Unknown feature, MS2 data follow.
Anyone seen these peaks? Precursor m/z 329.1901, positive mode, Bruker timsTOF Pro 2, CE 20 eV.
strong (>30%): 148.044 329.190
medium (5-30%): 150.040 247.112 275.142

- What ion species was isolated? [M+H]+
- Elemental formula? C16H28N2O3S
- What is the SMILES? O=C(CN1CCS(=O)(=O)CC1)N(CC1CC1)C1CCCCC1
